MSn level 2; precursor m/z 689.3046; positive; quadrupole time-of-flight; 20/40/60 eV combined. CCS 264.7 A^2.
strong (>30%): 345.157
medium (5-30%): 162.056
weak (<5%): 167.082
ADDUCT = [2M+H]+
FORMULA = C17H20N4O4
PRECURSOR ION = C34H41N8O8+
FRAGMENTS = 162.056 C9H8NO2+
GROUPS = amide; pyridine; pyrazole
NAME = 6-cyclopropyl-N-[(3S,4S)-4-[(1-methyl-1H-pyrazol-4-yl)oxy]oxolan-3-yl]-2-oxo-1,2-dihydropyridine-4-carboxamide
SMILES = O=c1cc(C(=O)NC2COCC2Oc2cnn(C)c2)cc(C2CC2)[nH]1
